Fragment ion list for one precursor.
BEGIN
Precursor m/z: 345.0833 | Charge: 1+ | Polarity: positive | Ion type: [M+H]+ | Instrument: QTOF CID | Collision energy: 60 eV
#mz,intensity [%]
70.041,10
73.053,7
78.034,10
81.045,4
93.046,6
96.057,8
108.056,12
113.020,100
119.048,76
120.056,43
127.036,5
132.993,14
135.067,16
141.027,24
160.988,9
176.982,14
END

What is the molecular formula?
C13H14F2N4O3S
What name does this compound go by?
5-[(2S,4R)-1-(2,3-difluorobenzenesulfonyl)-4-methoxypyrrolidin-2-yl]-1H-1,2,4-triazole
Annotation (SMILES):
COC1CC(c2ncn[nH]2)N(S(=O)(=O)c2cccc(F)c2F)C1
